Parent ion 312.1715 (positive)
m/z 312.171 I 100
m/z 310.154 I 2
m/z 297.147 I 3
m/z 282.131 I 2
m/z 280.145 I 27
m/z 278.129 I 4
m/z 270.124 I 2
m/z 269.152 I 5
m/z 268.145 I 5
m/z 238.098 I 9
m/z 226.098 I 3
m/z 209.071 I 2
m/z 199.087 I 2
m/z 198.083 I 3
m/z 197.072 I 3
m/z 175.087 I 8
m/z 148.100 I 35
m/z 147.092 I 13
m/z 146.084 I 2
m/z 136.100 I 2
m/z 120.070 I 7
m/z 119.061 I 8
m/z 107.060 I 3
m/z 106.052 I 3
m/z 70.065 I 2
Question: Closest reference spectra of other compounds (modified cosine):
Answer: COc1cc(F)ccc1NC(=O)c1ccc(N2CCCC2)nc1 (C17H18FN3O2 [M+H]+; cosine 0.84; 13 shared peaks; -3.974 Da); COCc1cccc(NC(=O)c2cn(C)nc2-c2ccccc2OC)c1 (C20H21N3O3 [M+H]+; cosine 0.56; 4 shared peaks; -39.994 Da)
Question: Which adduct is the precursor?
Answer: [M+H]+
Question: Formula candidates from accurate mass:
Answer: C18H21N3O2 (+2.7 ppm), C8H22FN9OS (-3.2 ppm), C15H25N3O2S (-8.1 ppm); 25 CHNOPSFCl formulas within 10 ppm
Question: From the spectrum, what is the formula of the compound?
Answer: C18H21N3O2
Question: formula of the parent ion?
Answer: C18H22N3O2+
Question: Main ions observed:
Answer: 280.145 C17H18N3O+; 268.145 C16H18N3O+; 238.098 C14H12N3O+; 175.087 C10H11N2O+; 148.100 C9H12N2+; 147.092 C9H11N2+; 120.070 C7H8N2+; 119.061 C7H7N2+
Question: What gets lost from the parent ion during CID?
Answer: CH4O (methanol) to 280.145
Question: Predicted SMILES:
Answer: COc1cccc(C)c1NC(=O)c1ccc(N2CCCC2)nc1
Question: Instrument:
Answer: Bruker timsTOF Pro 2
Question: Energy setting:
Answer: 20/40/60 eV combined
Question: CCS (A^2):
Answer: 178.8
